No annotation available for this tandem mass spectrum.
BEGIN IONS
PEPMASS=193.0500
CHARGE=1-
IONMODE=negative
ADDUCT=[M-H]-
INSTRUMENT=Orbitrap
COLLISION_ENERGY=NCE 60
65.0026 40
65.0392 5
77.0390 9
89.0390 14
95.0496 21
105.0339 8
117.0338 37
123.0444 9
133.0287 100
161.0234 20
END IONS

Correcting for [M-H]-, the parent compound comes out at 193.0500 + 1.0073 = 194.0573 Da.
Accurate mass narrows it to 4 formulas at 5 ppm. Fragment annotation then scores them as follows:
C8H12F2OS -2.1 ppm, 36%
C10H10O4 -3.3 ppm, 100%
C11H11FS +3.7 ppm, 11%
The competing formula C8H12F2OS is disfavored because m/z 133.0287, explained by C10H10O4 as C8H5O2-, is not a subformula ion of it.
Formula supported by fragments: C10H10O4, -3.3 ppm, RDBE 6.
Fragment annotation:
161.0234 C9H5O3-, loss of methanol (CH4O)
133.0287 C8H5O2-, loss of C2H4O2
117.0338 C8H5O-, loss of C2H4O3
95.0496 C6H7O-, loss of C4H2O3
65.0026 C4HO-, loss of C6H8O3
Interpreted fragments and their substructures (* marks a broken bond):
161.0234 *C(=O)C=Cc1cc(O)ccc1O
133.0287 *C=Cc1cc(O)ccc1O
Classification: Phenylpropanoids and polyketides > Cinnamic acids and derivatives
Biological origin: Murraya paniculata, Azadirachta indica
Taken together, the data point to Methyl 2,5-dihydroxycinnamate (C10H10O4; COC(=O)C=Cc1cc(O)ccc1O).
